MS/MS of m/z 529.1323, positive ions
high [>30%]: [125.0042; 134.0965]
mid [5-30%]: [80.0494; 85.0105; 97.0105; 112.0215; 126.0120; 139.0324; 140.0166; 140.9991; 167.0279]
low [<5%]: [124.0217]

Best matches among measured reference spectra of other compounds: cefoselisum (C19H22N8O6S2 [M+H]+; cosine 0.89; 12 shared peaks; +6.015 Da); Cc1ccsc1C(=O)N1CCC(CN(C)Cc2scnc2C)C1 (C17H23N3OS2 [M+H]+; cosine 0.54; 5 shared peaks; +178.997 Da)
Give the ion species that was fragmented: [M]+
Write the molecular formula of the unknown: C23H25N6O5S2+
Which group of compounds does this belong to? Organoheterocyclic compounds / Lactams
Write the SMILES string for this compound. CON=C(C(=O)NC1C(=O)N2C(C(=O)O)=C(C[n+]3cccc4c3CCCC4)CSC12)c1csc(N)n1
Title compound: Cefquinome
Which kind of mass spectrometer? Orbitrap ID-X
Which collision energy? NCE 60%
